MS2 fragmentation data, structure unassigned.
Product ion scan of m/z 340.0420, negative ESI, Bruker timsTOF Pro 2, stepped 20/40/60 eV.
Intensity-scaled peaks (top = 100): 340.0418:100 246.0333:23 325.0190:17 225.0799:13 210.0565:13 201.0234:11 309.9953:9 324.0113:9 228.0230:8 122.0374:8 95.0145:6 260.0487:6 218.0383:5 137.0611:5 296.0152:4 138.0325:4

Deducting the [M-H]- adduct from the precursor gives 340.0420 + 1.0073 = 341.0493 Da.
Taking C15H16ClNO4S from the 104 candidates at 10 ppm (+1.2 ppm error, RDBE 8).
Taking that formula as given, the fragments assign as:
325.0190 C14H12ClNO4S-, loss of a methyl radical (CH3)
324.0113 C14H11ClNO4S-, loss of CH4
309.9953 C13H9ClNO4S-, loss of C2H6
296.0152 C13H11ClNO3S-, loss of C2H4O
201.0234 C8H9O4S-, loss of C7H6ClN
137.0611 C8H9O2-, loss of C7H6ClNO2S
Fragment-to-structure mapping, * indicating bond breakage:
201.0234 *S(=O)(=O)c1ccc(OC)c(OC)c1
137.0611 *c1ccc(OC)c(OC)c1
The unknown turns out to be N-(4-chloro-2-methylphenyl)-3,4-dimethoxybenzene-1-sulfonamide; its formula is C15H16ClNO4S and its SMILES is COc1ccc(S(=O)(=O)Nc2ccc(Cl)cc2C)cc1OC.
